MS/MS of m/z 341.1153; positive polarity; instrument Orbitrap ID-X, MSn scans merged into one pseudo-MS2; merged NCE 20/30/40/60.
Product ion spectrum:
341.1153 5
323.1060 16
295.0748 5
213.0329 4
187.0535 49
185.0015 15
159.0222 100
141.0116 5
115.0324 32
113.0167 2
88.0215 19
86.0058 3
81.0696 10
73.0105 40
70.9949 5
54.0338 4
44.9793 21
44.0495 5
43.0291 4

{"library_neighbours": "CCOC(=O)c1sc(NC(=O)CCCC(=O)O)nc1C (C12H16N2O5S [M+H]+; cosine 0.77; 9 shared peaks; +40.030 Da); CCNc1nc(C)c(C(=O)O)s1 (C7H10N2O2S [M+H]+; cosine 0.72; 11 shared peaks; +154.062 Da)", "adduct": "[M+H]+", "neutral_mass": "340.1093", "formula": "C15H20N2O5S", "name": "2-({[5-(ethoxycarbonyl)-4-methyl-1,3-thiazol-2-yl]amino}carbonyl)cyclohexanecarboxylic acid", "smiles": "CCOC(=O)c1sc(NC(=O)C2CCCCC2C(=O)O)nc1C"}
